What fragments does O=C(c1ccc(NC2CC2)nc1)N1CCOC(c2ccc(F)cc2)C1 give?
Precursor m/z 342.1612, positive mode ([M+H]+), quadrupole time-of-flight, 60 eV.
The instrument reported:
S (>30%)	78.0342 [C5H4N+] 94.0654 119.0610 121.0402 [C6H5N2O+] 133.0771 134.0846 147.0563 163.0875
M (5-30%)	80.0491 [C5H6N+] 91.0550 92.0504 93.0455 93.0573 106.0294 106.0660 108.0815 109.0455 [C7H6F+] 118.0535 118.0660 136.0764
CCS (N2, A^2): 187.3
